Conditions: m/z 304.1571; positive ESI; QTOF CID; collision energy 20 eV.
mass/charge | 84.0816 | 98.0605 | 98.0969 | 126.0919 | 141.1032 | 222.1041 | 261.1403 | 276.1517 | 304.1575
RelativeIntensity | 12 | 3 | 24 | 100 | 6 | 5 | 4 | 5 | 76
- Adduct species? [M+H]+
- Which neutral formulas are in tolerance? C15H18FN5O (+0.9 ppm), C11H23F2NO6 (+1.6 ppm), C12H19F2N5O2 (-2.8 ppm), C14H22FNO5 (+5.4 ppm), C8H23FN5O4P (+8.8 ppm); 23 CHNOPSFCl formulas within 10 ppm
- Molecular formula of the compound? C15H18FN5O
- Precursor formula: C15H19FN5O+
- Exam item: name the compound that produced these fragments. N-(cyclopropylmethyl)-2-[5-(4-fluoro-3-methylphenyl)-2H-1,2,3,4-tetrazol-2-yl]-N-methylacetamide
- Best-matching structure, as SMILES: Cc1cc(-c2nnn(CC(=O)N(C)CC3CC3)n2)ccc1F
